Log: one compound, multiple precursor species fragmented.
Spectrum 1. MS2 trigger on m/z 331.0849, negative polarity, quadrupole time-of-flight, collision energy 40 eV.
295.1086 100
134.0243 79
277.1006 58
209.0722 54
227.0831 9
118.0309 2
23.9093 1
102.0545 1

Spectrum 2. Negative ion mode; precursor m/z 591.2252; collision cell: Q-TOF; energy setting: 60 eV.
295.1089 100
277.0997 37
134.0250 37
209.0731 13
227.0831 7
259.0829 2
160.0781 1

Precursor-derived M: 296.1155 from 331.0849 as [M+Cl]-; 296.1162 from 591.2252 as [2M-H]-.
Q: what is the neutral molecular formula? C17H16N2O3
Formula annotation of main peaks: from the [M+Cl]- precursor, 295.1086 C17H15N2O3-, 277.1006 C17H13N2O2-, 227.0831 C13H11N2O2-, 209.0722 C13H9N2O-, 134.0243 C7H4NO2-
Please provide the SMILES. O=C(Nc1ccccc1O)c1cccc(NC(=O)C2CC2)c1
